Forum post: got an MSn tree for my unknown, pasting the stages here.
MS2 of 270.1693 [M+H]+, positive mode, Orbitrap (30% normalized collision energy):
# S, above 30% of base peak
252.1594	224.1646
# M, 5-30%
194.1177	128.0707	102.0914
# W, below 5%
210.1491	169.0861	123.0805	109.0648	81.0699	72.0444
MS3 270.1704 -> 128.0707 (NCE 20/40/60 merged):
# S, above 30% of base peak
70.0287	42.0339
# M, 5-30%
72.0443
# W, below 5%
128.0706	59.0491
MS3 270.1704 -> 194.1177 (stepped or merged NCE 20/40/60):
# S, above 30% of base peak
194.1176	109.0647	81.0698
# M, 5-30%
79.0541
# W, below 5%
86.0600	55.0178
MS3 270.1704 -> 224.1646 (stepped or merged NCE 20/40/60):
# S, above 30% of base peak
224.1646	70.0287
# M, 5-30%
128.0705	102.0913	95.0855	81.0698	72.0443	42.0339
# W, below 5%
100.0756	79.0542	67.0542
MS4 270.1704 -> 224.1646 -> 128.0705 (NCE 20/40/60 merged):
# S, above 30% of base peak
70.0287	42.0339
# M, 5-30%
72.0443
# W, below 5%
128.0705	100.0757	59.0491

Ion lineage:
C14H24NO4+ -(C8H14O2)-> C6H10NO2+
C14H24NO4+ -(C3H8O2)-> C11H16NO2+
C14H24NO4+ -(CH2O2)-> C13H22NO2+ -(C7H12)-> C6H10NO2+
Elemental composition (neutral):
C14H23NO4
Resolved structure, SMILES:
CC1COCCN1C(=O)CC1(CC(=O)O)CCCC1
